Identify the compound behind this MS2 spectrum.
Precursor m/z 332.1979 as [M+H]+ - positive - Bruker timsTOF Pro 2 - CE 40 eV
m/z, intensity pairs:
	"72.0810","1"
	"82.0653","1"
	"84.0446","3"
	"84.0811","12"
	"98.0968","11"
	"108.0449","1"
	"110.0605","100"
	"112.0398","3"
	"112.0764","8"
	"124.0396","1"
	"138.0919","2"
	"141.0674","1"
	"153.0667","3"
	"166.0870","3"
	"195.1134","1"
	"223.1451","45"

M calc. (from [M+H]+): 332.1979 - 1.0073 = 331.1906 Da
Only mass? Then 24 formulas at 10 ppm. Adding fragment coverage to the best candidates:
C15H26FN3O4 -0.3 ppm, 100%
C18H25N3O3 +3.1 ppm, 99%
C12H26N7O2P +6.2 ppm, 100%
C15H29N3O3S -7.1 ppm, 99%
Parsimony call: C18H25N3O3 (+3.1 ppm, RDBE 8) beats C15H26FN3O4, which covers the fragments equally but needs more heteroatom kinds.
Product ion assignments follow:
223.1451 C12H19N2O2+, loss of C6H7NO
112.0764 C6H10NO+, loss of C12H16N2O2
110.0605 C6H8NO+, loss of C12H18N2O2
98.0968 C6H12N+, loss of C12H14N2O3
84.0811 C5H10N+, loss of C13H16N2O3; tetrahydropyridinium (piperidine type)
Q: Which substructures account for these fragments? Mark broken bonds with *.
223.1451 *C1CCN(C(=O)C2CC(=O)N(CC)C2)CC1
112.0764 *C1CC(=O)N(CC)C1
84.0811 *C1CCN(*)CC1
What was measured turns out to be C1(=O)CC(C(=O)N2CCC(Oc3ccncc3C)CC2)CN1CC, i.e. C18H25N3O3.
